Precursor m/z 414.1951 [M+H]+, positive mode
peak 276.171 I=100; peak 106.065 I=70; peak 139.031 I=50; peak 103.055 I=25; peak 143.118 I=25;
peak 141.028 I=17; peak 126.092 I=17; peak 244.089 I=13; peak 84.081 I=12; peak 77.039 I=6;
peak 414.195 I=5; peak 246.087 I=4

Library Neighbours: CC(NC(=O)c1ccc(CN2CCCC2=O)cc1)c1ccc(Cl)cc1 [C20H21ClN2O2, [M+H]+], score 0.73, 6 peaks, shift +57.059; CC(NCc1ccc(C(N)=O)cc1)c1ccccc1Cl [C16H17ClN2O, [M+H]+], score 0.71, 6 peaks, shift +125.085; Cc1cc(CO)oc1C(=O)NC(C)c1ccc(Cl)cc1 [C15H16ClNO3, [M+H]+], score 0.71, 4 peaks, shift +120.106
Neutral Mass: 413.1870
Formula: C23H28ClN3O2
Precursor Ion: C23H29ClN3O2+
Fragments: 276.171 C15H22N3O2+, 143.118 C7H15N2O+, 139.031 C8H8Cl+, 106.065 C7H8N+, 103.055 C8H7+
Diagnostic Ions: 84.081 = tetrahydropyridinium (piperidine type); 77.039 = phenyl
Groups: amide, aniline nitrogen, benzene ring, piperidine, aryl chloride
Smiles: CC(=O)N1CCC(NC(=O)CN(c2ccccc2)C(C)c2ccc(Cl)cc2)CC1
Instrument: Bruker timsTOF Pro 2
Collision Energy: stepped 20/40/60 eV
Ccs: 198.2
